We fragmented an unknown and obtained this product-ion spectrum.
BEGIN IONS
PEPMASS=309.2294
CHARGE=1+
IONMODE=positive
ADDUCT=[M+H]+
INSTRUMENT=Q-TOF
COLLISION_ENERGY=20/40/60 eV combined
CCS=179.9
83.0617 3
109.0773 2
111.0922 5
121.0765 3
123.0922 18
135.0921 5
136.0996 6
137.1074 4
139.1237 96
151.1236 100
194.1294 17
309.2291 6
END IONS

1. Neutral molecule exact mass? 308.2212
2. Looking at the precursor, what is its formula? C16H29N4O2+
3. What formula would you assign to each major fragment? 194.1294 C10H16N3O+, 151.1236 C9H15N2+, 139.1237 C8H15N2+, 136.0996 C8H12N2+, 123.0922 C7H11N2+
4. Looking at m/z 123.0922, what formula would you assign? C7H11N2+
5. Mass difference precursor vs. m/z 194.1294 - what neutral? C6H13NO
6. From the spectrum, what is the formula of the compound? C16H28N4O2
7. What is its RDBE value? 5
8. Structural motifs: urea, pyrazole
9. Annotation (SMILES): c1(CNC(=O)NCC2(C)CCCO2)c(CC)nn(C)c1CC
10. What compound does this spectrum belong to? 3-[(3,5-diethyl-1-methyl-1H-pyrazol-4-yl)methyl]-1-[(2-methyloxolan-2-yl)methyl]urea
